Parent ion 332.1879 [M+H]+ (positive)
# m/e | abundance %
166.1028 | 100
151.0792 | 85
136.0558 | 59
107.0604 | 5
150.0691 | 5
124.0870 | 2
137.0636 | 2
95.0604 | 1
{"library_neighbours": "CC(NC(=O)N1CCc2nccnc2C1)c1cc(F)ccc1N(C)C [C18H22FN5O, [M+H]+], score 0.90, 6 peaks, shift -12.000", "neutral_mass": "331.1808", "formula": "C17H22FN5O", "precursor_ion": "C17H23FN5O+", "fragments": "166.1028 C10H13FN+; 151.0792 C9H10FN+; 136.0558 C8H7FN+; 107.0604 C6H7N2+", "smiles": "Cc1nccc(CNC(=O)NC(C)c2cc(F)ccc2N(C)C)n1", "instrument": "Orbitrap ID-X", "collision_energy": "NCE 60"}
